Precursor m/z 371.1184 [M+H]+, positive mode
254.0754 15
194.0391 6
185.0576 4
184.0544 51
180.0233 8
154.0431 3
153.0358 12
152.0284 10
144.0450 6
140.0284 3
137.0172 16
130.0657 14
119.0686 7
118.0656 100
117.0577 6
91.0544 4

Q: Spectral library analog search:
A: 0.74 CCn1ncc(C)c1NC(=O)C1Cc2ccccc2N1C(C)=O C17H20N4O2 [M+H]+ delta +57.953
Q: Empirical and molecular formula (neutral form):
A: C18H18N4O3S
Q: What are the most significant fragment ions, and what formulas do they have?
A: 254.0754 C14H12N3S+; 184.0544 C7H10N3OS+; 152.0284 C6H6N3S+; 130.0657 C9H8N+; 118.0656 C8H8N+
Q: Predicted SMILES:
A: COCc1nc(Cc2noc(C3Cc4ccccc4N3C(C)=O)n2)cs1
Q: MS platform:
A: Bruker timsTOF Pro 2
Q: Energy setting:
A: 40 eV
Q: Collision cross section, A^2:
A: 182.2
